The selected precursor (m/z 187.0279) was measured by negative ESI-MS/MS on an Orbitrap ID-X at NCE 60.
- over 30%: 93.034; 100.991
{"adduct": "[M-H]-", "candidate_formulas": "C7H9ClN2O2 (-0.4 ppm), C6H9N2O3P (+0.5 ppm), C5H5FN4O3 (+3.2 ppm)", "formula": "C7H9ClN2O2", "precursor_ion": "C7H8ClN2O2-", "smiles": "CC(C)(C(=O)O)n1cc(Cl)cn1"}
